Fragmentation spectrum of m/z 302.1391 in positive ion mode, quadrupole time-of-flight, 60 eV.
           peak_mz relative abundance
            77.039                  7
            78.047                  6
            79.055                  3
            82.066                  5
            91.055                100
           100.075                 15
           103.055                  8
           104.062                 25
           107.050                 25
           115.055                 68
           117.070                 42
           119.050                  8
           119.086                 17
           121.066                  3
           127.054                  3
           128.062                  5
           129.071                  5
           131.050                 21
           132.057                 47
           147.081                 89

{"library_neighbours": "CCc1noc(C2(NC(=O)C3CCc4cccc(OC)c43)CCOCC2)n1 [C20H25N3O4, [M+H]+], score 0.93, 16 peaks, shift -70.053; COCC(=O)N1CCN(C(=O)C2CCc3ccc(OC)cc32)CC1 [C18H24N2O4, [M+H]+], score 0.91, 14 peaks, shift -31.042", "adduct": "[M+H-NH3]+", "candidate_formulas": "C17H22N2O4 (+1.3 ppm), C20H21F3 (-3.7 ppm), C17H25ClF2O (+6.8 ppm), C7H21ClF2N10 (-7.4 ppm); 33 CHNOPSFCl formulas within 10 ppm", "formula": "C17H22N2O4", "precursor_ion": "C17H20NO4+", "rdbe": "8", "smiles": "COc1ccc2c(c1)C(C(=O)N1CCOC(C)C1C(N)=O)CC2"}
